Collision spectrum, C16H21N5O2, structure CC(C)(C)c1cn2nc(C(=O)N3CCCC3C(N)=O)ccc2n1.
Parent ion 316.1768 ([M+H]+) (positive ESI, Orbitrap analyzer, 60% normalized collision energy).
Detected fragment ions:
57.0698 20
70.0650 999
113.0709 58
120.0556 37
160.0870 25
161.0949 29
176.1184 165
